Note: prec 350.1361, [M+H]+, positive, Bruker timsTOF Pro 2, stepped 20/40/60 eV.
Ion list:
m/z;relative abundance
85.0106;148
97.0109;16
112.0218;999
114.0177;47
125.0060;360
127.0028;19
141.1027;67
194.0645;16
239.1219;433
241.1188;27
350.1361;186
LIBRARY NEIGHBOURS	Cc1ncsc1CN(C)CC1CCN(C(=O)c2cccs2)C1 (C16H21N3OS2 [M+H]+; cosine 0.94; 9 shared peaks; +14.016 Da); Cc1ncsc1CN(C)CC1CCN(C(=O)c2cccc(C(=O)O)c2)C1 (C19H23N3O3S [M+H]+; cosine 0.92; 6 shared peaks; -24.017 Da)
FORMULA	C17H23N3OS2
SMILES	Cc1ccsc1C(=O)N1CCC(CN(C)Cc2scnc2C)C1
NAME	methyl[(4-methyl-1,3-thiazol-5-yl)methyl]{[1-(3-methylthiophene-2-carbonyl)pyrrolidin-3-yl]methyl}amine
